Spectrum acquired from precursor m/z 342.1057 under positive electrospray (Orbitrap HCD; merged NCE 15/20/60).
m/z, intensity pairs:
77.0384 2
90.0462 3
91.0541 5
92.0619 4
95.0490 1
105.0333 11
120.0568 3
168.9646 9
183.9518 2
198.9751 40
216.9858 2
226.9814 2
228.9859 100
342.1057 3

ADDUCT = [M+H]+
FORMULA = C16H24BrNO2
SMILES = COc1cc(OC)c(CNC2CCCCCC2)cc1Br
